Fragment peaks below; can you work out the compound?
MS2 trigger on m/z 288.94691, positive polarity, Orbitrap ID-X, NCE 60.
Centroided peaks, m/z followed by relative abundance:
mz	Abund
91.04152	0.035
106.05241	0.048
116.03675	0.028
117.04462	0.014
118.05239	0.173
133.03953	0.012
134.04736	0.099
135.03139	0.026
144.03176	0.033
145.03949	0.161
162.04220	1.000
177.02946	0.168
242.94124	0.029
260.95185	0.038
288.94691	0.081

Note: [M+H]+ assumed; M = 288.94691 - 1.0073 = 287.9396 Da.
Elemental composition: C8H5IN2O2, +0.2 ppm, RDBE 7.
Identify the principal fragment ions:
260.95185 C7H6IN2O+, loss of carbon monoxide (CO)
162.04220 C8H6N2O2+, loss of an iodine radical (I)
145.03949 C8H5N2O+, loss of HIO
144.03176 C8H4N2O+, loss of H2IO
134.04736 C7H6N2O+, loss of CIO
118.05239 C7H6N2+, loss of CIO2
Candidate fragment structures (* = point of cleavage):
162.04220 *c1c[nH]c2cc(C(=O)O)cnc12
145.03949 *C(=O)c1cnc2c(*)c[nH]c2c1
144.03176 *C(=O)c1cnc2c(*)c[nH]c2c1
118.05239 *c1cnc2c(*)c[nH]c2c1
Identified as O=C(O)c1cnc2c(I)c[nH]c2c1 (molecular formula C8H5IN2O2).
